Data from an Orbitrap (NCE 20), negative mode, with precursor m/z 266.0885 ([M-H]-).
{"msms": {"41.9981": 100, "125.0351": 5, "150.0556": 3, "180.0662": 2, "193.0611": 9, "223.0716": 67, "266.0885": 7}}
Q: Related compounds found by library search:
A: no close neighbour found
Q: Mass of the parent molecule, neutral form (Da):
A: 267.0968
Q: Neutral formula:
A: C10H13N5O4
Q: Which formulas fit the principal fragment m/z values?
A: 223.0716 C10H11N2O4-, 193.0611 C9H9N2O3-, 125.0351 C5H5N2O2-, 41.9981 CNO-
Q: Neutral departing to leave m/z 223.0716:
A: HN3
Q: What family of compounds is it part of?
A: Pyrimidine 2,3-dideoxyribonucleosides
Q: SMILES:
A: [nH]1c(=O)c(C)cn(C2CC(N=[N+]=[N-])C(CO)O2)c1=O
Q: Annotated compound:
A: zidovudine [azt]
